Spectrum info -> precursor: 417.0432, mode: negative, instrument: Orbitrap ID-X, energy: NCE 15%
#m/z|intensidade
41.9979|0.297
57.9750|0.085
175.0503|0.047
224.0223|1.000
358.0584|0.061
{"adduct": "[M-H]-", "formula": "C18H15ClN4O4S", "precursor_ion": "C18H14ClN4O4S-", "fragments": "224.0223 C9H7ClN3O2-, 57.9750 CNS-, 41.9979 CNO-", "class": "Benzene and substituted derivatives / N-phenylthioureas", "smiles": "COC(=O)c1ccc(NC(=S)NC(=O)c2ccc(Cn3cc(Cl)cn3)o2)cc1"}
